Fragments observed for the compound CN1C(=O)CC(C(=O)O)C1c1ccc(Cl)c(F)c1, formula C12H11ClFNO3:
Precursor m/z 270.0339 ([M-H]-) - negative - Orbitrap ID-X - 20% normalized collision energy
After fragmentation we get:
Peak m/z  Abund %  ion
169.022  100  C9H7ClF-
270.033  68  C12H10ClFNO3-
198.012  12  C9H6ClFNO-
226.043  11  C11H10ClFNO-
190.067  5  C11H9FNO-
